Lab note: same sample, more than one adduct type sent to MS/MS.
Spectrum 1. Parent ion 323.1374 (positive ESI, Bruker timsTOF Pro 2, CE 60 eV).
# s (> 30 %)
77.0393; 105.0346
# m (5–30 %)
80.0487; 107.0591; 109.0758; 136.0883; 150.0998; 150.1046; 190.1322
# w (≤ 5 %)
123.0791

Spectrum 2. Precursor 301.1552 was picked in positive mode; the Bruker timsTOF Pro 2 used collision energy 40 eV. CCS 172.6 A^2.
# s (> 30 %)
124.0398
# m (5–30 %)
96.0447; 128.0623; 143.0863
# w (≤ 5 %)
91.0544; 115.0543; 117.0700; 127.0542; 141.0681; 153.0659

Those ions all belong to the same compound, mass 300.1482 from 323.1374 as [M+Na]+; 300.1479 from 301.1552 as [M+H]+.
Formula	C17H20N2O3
Fragments	from the [M+H]+ precursor, 153.0659 C7H9N2O2+; 143.0863 C11H11+; 128.0623 C10H8+; 124.0398 C6H6NO2+; 96.0447 C5H6NO+
Smiles	CCc1nc(C(=O)NCC2CCOC2c2ccccc2)co1
Name	2-ethyl-N-{[(2S,3R)-2-phenyloxolan-3-yl]methyl}-1,3-oxazole-4-carboxamide
